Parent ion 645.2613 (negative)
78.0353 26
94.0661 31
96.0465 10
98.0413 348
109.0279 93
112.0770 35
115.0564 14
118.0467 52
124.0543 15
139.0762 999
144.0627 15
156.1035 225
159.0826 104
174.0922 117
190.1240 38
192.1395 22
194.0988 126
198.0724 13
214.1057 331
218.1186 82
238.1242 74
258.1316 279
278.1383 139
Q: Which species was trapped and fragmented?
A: [2M-H]-
Q: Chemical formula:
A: C14H20F3NO4
Q: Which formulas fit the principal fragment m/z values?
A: 258.1316 C13H18F2NO2-, 156.1035 C8H14NO2-, 139.0762 C8H11O2-
Q: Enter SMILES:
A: CC1OC(C)C(C(=O)N2CCC(C(=O)O)(C(F)(F)F)C2)C1C
Q: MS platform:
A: Bruker timsTOF Pro 2
Q: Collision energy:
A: 60 eV
Q: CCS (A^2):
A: 239.2
